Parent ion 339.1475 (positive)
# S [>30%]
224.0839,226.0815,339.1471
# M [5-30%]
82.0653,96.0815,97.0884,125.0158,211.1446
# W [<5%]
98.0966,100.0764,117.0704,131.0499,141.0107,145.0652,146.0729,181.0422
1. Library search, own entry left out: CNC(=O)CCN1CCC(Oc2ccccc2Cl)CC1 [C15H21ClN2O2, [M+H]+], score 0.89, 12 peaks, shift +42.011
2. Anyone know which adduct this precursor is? [M+H]+
3. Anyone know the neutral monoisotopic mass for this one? 338.1397
4. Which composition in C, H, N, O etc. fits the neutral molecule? C17H23ClN2O3
5. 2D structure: O=C(CN1CCC(Oc2ccccc2Cl)CC1)N1CCOCC1
6. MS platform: Bruker timsTOF Pro 2
7. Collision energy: stepped 20/40/60 eV
8. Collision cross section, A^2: 182.9
